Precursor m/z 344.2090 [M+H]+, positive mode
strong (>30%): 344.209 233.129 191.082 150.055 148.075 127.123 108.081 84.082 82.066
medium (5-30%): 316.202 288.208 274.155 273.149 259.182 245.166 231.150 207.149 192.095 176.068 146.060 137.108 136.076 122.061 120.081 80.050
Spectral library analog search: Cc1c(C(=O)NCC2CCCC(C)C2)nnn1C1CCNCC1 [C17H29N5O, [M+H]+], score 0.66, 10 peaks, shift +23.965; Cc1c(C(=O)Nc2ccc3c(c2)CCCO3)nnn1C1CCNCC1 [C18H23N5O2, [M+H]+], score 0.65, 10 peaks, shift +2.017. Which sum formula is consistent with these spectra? C18H25N5O2. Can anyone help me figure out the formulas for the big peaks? 108.081 C7H10N+; 84.082 C5H10N+; 82.066 C5H8N+. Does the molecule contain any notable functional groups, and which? amide, secondary amine, benzene ring, piperidine. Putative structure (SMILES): CCCOc1ccccc1NC(=O)c1nnn(C2CCNCC2)c1C. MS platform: Bruker timsTOF Pro 2. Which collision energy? stepped 20/40/60 eV. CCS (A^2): 198.8.
